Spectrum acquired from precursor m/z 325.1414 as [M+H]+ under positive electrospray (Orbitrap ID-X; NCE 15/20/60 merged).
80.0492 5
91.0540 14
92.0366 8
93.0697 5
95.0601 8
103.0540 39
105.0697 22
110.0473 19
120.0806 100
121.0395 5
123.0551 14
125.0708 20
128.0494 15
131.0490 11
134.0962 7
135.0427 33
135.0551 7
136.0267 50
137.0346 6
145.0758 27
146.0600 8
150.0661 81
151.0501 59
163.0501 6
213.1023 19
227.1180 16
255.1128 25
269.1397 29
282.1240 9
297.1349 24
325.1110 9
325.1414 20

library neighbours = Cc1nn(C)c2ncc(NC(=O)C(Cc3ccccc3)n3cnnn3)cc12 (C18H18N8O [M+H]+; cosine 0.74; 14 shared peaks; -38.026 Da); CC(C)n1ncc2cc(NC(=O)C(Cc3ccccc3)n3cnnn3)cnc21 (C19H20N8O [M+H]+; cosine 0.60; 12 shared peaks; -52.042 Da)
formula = C16H16N6O2
fragments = 151.0501 C7H7N2O2+; 136.0267 C6H4N2O2+; 120.0806 C8H10N+
smiles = COc1ncccc1NC(=O)C(Cc1ccccc1)n1cnnn1
